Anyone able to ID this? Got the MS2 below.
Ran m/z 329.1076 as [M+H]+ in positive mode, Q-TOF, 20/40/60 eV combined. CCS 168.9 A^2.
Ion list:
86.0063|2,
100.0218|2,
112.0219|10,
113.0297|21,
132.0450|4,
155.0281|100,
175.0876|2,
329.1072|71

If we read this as [M+H]+, the neutral should be 329.1076 - 1.0073 = 328.1003 Da.
Formula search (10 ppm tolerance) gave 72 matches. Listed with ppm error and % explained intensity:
C10H22Cl2N6S -0.1 ppm, 100%
C13H17FN4O3S -0.7 ppm, 100%
C16H16N4O2S +2.8 ppm, 100%
C8H21ClN8S2 -4.8 ppm, 100%
C11H17ClN8S +5.4 ppm, 100%
No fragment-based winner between C16H16N4O2S and C10H22Cl2N6S; C16H16N4O2S is assigned (+2.8 ppm, RDBE 11).
So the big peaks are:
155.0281 C6H7N2OS+, loss of C10H10N2O
132.0450 C8H6NO+, loss of C8H11N3OS
113.0297 C5H7NS+, loss of C11H10N3O2
112.0219 C5H6NS+, loss of C11H11N3O2
Likely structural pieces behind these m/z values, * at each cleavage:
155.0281 *C(=O)NCc1scnc1C
132.0450 *C(*)Oc1ccc(C#N)cc1
113.0297 *Cc1scnc1C
112.0219 *Cc1scnc1C
Best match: 3-(4-cyanophenoxy)-N-[(4-methyl-1,3-thiazol-5-yl)methyl]azetidine-1-carboxamide (C16H16N4O2S), SMILES Cc1ncsc1CNC(=O)N1CC(Oc2ccc(C#N)cc2)C1
